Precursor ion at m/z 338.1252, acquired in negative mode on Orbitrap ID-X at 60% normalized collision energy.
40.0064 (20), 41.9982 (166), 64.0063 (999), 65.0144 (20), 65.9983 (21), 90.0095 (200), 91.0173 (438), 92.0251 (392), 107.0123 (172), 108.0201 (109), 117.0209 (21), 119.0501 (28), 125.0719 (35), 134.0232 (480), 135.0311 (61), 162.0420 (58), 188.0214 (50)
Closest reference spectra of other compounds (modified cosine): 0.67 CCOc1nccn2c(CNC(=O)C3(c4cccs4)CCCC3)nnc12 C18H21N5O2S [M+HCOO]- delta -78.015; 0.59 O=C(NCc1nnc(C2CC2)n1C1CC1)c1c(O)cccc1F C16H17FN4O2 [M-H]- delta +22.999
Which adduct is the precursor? [M-H]-
What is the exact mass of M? 339.1331
Formula: C17H17N5O3
Parent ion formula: C17H16N5O3-
What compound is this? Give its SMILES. CCOc1nccn2c(CNC(=O)c3ccc(C(C)=O)cc3)nnc12
